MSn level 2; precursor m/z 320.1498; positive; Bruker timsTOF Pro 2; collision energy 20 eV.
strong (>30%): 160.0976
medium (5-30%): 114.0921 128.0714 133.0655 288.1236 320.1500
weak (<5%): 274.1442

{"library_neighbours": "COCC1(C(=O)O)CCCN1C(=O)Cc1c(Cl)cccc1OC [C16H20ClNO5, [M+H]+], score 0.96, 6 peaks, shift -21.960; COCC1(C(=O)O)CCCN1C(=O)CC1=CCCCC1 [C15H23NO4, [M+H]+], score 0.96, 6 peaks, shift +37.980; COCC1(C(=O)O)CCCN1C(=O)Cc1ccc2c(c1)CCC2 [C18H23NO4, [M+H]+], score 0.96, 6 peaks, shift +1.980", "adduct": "[M+H]+", "neutral_mass": "319.1420", "formula": "C17H21NO5", "rdbe": "8", "smiles": "COCC1(C(=O)O)CCCN1C(=O)Cc1ccc2c(c1)CCO2", "name": "1-[2-(2,3-dihydro-1-benzofuran-5-yl)acetyl]-2-(methoxymethyl)pyrrolidine-2-carboxylic acid"}
